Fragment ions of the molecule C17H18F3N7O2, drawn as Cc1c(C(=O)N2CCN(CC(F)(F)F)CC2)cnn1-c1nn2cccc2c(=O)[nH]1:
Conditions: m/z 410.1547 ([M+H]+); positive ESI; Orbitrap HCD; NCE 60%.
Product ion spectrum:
# Strong, over 30%
109.0392 [C5H5N2O+] 134.0345 [C6H4N3O+] 242.0673 [C11H8N5O2+]
# Medium, 5 to 30%
79.0286 [C4H3N2+] 94.0283 [C5H4NO+] 106.0396 [C5H4N3+] 162.0294
# Weak, up to 5%
111.0311 125.0342 136.0500 [C6H6N3O+] 152.0451 187.0612
